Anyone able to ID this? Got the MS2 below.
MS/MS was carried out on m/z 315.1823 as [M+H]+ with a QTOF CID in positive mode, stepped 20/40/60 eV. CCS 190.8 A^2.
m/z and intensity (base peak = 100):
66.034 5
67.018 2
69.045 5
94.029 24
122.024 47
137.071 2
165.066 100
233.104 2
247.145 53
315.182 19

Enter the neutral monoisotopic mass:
314.1743
Parent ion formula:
C17H23N4O2+
How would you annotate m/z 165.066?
C8H9N2O2+
Formula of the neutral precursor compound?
C17H22N4O2
Calc. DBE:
9
Compound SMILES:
O=C(NCCn1ccnc1)c1ccnc(OC2CCCCC2)c1
